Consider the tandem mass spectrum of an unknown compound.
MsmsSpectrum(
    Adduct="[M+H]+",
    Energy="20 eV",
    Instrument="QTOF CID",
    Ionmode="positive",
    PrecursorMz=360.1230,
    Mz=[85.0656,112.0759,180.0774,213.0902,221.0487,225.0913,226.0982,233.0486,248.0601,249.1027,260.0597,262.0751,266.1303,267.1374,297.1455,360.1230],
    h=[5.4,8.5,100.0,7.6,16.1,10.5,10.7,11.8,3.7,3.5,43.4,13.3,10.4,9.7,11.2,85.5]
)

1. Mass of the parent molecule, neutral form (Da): 359.1149
2. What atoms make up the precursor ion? C17H19ClN5O2+
3. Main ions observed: 248.0601 C12H11ClN3O+, 180.0774 C8H10N3O2+, 85.0656 C5H9O+
4. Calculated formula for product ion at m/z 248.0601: C12H11ClN3O+
5. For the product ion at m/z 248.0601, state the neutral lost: C5H8N2O
6. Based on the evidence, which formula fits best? C17H18ClN5O2
7. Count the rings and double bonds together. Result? 11
8. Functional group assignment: amide, nitrile, benzene ring, aryl chloride
9. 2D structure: CCN(C(=O)c1cn(CC2(C)COC2)nn1)c1ccc(C#N)c(Cl)c1
